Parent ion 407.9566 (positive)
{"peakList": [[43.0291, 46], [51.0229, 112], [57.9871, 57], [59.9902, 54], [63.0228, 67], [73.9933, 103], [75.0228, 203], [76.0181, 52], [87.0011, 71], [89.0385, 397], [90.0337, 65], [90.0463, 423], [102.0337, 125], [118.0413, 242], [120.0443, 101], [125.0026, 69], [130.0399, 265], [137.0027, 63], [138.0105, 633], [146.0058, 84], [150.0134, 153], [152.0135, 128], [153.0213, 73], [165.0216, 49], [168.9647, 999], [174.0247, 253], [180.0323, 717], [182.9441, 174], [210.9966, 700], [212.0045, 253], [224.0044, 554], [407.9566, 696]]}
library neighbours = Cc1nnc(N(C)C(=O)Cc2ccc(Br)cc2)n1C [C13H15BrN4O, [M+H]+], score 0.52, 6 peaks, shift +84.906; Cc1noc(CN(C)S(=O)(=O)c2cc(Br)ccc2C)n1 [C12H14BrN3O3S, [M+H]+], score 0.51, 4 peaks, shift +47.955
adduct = [M+H]+
formula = C16H11BrClN3OS
fragments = 224.0044 C9H7ClN3S+; 180.0323 C8H7ClN3+; 168.9647 C7H6Br+; 90.0463 C7H6+; 89.0385 C7H5+
name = 1-(4-bromophenyl)-2-{[3-(2-chlorophenyl)-1H-1,2,4-triazol-5-yl]sulfanyl}ethanone
smiles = O=C(CSc1n[nH]c(-c2ccccc2Cl)n1)c1ccc(Br)cc1
instrument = Orbitrap ID-X, MSn scans merged into one pseudo-MS2
collision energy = NCE 20/40/45/60 merged
